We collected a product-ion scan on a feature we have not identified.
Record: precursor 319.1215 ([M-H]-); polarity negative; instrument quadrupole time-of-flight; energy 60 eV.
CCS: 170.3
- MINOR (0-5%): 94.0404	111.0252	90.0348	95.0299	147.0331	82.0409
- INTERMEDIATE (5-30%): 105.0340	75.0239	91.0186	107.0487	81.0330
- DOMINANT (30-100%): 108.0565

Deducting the [M-H]- adduct from the precursor gives 319.1215 + 1.0073 = 320.1288 Da.
Of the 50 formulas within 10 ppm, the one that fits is C15H17FN4O3 (+1.0 ppm, RDBE 9).
Here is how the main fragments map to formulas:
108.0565 C5H6N3-, loss of C10H10FNO3
107.0487 C7H7O-, loss of C8H9FN4O2
105.0340 C7H5O-, loss of C8H11FN4O2
91.0186 C6H3O-, loss of C9H13FN4O2
75.0239 C6H3-, loss of C9H13FN4O3
Correct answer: COc1cccc(C(=O)NCC2CCC(c3ncn[nH]3)O2)c1F with formula C15H17FN4O3
